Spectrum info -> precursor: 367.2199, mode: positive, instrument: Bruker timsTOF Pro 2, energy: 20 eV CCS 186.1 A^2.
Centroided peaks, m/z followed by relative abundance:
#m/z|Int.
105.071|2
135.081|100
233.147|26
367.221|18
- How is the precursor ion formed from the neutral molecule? [M+H]+
- Which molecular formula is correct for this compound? C20H28F2N2O2
- Annotate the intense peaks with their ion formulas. 233.147 C11H19F2N2O+
- Single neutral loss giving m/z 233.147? C9H10O
- 2D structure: FC(F)C1(C(=O)N2CCN(C(C)c3ccccc3OC)CC2)CCCC1
